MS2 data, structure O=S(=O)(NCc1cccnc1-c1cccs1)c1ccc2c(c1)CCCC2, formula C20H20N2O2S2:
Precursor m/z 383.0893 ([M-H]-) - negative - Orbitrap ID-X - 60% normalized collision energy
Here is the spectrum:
|| Product m/z || I ||
|| 63.962 || 28 ||
|| 64.970 || 7 ||
|| 126.034 || 2 ||
|| 147.081 || 3 ||
|| 160.022 || 100 ||
|| 195.048 || 38 ||
|| 210.058 || 2 ||
